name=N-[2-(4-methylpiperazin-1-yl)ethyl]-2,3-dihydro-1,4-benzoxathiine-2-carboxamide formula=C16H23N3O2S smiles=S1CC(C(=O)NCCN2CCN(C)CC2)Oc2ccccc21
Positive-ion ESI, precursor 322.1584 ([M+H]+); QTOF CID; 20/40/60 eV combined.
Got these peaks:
tall (above 30% of base peak): 322.159 / 98.061. medium (5-30%): 222.059 / 198.161 / 151.022 / 101.108. short (below 5%): 127.123.
CCS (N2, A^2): 172.5
